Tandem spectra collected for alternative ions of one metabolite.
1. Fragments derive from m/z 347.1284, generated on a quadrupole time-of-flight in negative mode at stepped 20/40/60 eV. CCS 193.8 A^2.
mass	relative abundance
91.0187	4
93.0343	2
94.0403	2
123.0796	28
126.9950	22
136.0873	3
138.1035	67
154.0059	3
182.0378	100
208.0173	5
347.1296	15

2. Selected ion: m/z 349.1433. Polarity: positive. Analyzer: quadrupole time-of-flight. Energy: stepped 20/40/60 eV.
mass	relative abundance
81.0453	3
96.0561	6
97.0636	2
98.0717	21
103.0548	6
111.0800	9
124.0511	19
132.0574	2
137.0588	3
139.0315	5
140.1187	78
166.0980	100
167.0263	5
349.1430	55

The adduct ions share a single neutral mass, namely 348.1357 from 347.1284 as [M-H]-; 348.1360 from 349.1433 as [M+H]+.
Q: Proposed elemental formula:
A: C17H21ClN4O2
Q: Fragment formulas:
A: from the [M-H]- precursor, 208.0173 C10H7ClNO2-; 182.0378 C9H9ClNO-; 138.1035 C7H12N3-; 126.9950 C6H4ClO-; 91.0187 C6H3O-
Q: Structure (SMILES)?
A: c1ccc2c(c1Cl)OCCC2NC(=O)Nc1cc(CCC)nn1C
